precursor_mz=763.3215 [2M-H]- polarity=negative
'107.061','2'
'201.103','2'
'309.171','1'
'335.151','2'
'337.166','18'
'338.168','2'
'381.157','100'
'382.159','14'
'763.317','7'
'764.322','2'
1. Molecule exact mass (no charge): 382.1641
2. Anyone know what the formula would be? C20H22N4O4
3. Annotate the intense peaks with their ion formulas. 381.157 C20H21N4O4-
4. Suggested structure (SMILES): C1CCCN(C(=O)c2cccc(NC(=O)c3cnc(C)nc3C)c2)C1C(=O)O
5. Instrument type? Bruker timsTOF Pro 2
6. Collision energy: 20/40/60 eV combined
7. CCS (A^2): 261.0
